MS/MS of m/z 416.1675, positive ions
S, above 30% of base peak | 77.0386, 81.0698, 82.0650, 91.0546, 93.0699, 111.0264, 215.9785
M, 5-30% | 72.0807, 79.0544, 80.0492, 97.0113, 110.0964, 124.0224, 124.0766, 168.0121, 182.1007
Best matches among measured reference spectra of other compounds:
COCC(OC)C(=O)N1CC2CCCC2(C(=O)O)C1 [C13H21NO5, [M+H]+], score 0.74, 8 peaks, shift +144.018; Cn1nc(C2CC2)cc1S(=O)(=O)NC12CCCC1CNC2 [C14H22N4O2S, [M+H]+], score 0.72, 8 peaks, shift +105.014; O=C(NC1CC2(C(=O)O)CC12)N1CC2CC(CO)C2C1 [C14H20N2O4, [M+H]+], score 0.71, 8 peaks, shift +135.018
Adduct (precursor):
[M+H]+
Mass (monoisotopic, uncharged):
415.1599
Predicted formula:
C18H29N3O4S2
Exercise: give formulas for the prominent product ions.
93.0699 C7H9+; 91.0546 C7H7+; 77.0386 C6H5+
What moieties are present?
sulfonamide, urea, piperidine, thiophene
Elucidated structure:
C(=O)(NCCc1ccc(S(=O)(=O)N(CC)CC)s1)N1CCC2(CCO2)CC1
Instrument:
Bruker timsTOF Pro 2
Collision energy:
60 eV
CCS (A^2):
189.9
